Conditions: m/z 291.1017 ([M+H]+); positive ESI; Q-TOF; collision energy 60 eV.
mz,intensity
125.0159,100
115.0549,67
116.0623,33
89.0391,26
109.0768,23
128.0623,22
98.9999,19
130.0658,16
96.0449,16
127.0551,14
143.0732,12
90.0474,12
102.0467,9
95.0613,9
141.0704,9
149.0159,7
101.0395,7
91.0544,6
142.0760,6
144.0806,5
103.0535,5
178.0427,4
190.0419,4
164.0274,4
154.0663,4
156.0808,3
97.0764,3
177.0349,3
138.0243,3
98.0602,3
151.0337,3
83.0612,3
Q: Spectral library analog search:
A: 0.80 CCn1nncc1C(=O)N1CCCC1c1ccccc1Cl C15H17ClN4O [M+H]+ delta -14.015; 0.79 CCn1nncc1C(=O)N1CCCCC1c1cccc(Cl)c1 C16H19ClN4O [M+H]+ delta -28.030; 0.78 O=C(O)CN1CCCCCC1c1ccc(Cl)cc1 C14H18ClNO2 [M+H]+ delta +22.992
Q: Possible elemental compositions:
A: C9H12F2N6O3 (+1.8 ppm), C14H15ClN4O (+3.4 ppm), C7H17F2N4O4P (-3.9 ppm), C13H15N4O2P (+4.0 ppm); 45 CHNOPSFCl formulas within 10 ppm
Q: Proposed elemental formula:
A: C14H15ClN4O
Q: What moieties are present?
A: amide; benzene ring; aryl chloride
Q: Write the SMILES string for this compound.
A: Cc1c(C(=O)N2CC(c3cccc(Cl)c3)C2)nnn1C
